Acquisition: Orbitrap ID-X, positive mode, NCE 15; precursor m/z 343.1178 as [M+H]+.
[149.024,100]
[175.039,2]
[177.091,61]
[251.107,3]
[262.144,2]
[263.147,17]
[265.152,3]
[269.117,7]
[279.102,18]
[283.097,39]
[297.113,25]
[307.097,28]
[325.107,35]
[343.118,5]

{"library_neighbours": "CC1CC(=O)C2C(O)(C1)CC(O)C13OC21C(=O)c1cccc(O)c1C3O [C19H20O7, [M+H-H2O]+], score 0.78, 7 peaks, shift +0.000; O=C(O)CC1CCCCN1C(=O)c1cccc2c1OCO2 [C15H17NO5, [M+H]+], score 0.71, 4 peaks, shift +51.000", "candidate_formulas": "C19H18O6 (+0.5 ppm), C17H18ClF3N2 (-1.6 ppm), C14H19ClF4N2O (-4.9 ppm); 43 CHNOPSFCl formulas within 5 ppm", "formula": "C19H18O6"}
